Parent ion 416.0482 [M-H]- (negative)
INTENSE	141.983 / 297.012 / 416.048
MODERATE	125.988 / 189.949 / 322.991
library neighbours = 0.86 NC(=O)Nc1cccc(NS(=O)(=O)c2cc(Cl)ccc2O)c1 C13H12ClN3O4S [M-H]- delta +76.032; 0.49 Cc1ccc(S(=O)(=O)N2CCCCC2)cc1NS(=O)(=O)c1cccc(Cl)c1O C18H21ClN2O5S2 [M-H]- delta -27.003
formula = C19H16ClN3O4S
smiles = O=C(Nc1ccccc1)Nc1cccc(NS(=O)(=O)c2cccc(Cl)c2O)c1
instrument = Bruker timsTOF Pro 2
collision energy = stepped 20/40/60 eV
ccs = 191.9
